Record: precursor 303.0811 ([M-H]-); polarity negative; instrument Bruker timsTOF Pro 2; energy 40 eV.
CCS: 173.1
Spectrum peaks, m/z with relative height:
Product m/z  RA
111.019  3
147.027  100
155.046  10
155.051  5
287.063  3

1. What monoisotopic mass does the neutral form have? 304.0882
2. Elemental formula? C15H16N2O3S
3. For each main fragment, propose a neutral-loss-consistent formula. 155.046 C6H7N2O3-, 147.027 C9H7S-, 111.019 C4H3N2O2-
4. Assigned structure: Cc1ccc2sc(C(=O)N3CCOCC3C(N)=O)cc2c1
5. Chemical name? 4-(5-methyl-1-benzothiophene-2-carbonyl)morpholine-3-carboxamide
